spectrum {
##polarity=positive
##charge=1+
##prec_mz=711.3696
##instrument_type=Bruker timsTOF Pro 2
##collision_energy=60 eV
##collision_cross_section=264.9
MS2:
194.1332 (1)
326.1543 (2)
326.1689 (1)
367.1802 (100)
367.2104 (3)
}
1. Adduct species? [2M+Na]+
2. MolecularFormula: C20H25FN2O2
3. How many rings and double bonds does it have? 9
4. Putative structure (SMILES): Cc1noc(C)c1CCC(=O)N1CCC(Cc2ccc(F)cc2)CC1
